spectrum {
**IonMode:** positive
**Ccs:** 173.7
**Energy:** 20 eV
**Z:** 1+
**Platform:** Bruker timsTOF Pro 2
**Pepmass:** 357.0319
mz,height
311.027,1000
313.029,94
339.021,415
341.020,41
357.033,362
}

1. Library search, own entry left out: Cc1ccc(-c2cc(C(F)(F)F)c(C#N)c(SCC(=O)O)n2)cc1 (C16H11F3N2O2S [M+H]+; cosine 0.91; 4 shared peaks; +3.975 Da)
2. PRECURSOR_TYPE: [M+H]+
3. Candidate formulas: C15H8F4N2O2S (+1.0 ppm), C10H13ClN2O10 (-3.5 ppm), C10H9N6O7P (-6.8 ppm), C14H14FN2O2PS2 (+7.8 ppm), C12H12F4N2O2S2 (-8.5 ppm); 167 CHNOPSFCl formulas within 10 ppm
4. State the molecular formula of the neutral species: C15H8F4N2O2S
5. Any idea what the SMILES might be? N#Cc1c(C(F)(F)F)cc(-c2ccc(F)cc2)nc1SCC(=O)O
